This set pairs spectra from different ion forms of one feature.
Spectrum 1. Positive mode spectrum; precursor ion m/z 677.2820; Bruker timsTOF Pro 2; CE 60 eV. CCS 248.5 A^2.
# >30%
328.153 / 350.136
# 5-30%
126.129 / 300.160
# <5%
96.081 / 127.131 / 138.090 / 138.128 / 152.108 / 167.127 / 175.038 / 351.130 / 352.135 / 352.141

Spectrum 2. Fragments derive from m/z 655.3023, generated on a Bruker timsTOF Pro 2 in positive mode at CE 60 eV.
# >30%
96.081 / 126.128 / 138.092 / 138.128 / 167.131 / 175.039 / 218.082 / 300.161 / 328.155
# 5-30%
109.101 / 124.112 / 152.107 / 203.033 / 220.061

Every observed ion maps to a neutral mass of 327.1464 from 677.2820 as [2M+Na]+; 327.1475 from 655.3023 as [2M+H]+.
Q: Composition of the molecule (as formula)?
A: C19H21NO4
Q: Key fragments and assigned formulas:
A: from the [2M+Na]+ precursor, 350.136 C19H21NNaO4+; 152.108 C9H14NO+; 126.129 C8H16N+; 96.081 C6H10N+
Q: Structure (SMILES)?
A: O=C(COc1ccc2ccc(=O)oc2c1)N1CCCC(C2CC2)C1
